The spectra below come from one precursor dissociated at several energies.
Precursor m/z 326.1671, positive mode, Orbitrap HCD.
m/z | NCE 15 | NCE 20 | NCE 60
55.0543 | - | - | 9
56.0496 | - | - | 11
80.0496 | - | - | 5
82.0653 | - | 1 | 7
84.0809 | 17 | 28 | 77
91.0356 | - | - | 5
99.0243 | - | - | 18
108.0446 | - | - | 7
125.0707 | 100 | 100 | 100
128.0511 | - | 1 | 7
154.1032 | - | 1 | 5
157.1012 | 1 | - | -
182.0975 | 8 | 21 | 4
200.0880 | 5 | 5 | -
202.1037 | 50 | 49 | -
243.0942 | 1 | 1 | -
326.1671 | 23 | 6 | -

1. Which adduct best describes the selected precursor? [M+H]+
2. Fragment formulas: 202.1037 C10H14F2NO+; 182.0975 C10H13FNO+; 125.0707 C6H9N2O+; 99.0243 C5H4FO+; 84.0809 C5H10N+; 56.0496 C3H6N+
3. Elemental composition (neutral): C16H21F2N3O2
4. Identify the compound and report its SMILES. CCc1cnc(OC2CCN(C(=O)C3CC(F)(F)C3)CC2)nc1
